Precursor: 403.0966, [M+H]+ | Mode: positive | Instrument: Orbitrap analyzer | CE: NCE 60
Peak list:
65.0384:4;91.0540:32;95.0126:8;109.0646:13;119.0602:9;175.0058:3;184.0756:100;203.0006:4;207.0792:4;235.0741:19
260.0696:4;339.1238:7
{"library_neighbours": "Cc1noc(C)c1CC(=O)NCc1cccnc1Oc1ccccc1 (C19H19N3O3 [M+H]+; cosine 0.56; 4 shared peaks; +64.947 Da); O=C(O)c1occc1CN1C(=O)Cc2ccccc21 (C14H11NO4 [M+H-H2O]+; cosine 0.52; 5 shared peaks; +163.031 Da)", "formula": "C22H15ClN4O2", "fragments": "339.1238 C21H15N4O+, 91.0540 C7H7+", "groups": "benzene ring; furan; pyrazole; pyrimidine; aryl chloride", "name": "1-(2-chlorophenyl)-6-(2-furyl)-5-(3-methylphenyl)-1,5-dihydro-4H-pyrazolo[3,4-d]pyrimidin-4-one", "smiles": "Cc1cccc(-n2c(-c3ccco3)nc3c(cnn3-c3ccccc3Cl)c2=O)c1"}
